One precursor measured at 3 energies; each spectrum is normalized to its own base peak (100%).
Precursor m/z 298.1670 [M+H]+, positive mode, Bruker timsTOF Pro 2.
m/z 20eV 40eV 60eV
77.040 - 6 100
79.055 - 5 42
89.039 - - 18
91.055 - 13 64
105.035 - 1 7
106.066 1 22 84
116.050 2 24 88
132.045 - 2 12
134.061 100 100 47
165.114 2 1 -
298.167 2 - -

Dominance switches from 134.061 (C8H8NO+) to 77.040 (C6H5+) across the collision energy range.
1. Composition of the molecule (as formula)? C16H19N5O
2. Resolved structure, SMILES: CNc1ccccc1C(=O)N1CCN(c2cnccn2)CC1
